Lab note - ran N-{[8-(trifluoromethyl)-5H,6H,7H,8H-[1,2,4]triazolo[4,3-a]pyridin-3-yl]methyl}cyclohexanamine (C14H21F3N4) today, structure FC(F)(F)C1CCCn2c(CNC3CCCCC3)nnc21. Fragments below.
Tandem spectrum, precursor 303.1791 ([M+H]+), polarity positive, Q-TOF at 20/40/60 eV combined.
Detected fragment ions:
(192.075 100) C7H9F3N3+; (112.113 24) C7H14N+; (303.179 20) C14H22F3N4+; (132.056 11) C7H6N3+; (152.063 6) C7H7FN3+; (83.086 5) C6H11+; (105.045 4) C6H5N2+; (172.069 4) C7H8F2N3+; (122.072 2) C6H8N3+; (123.079 2) C6H9N3+
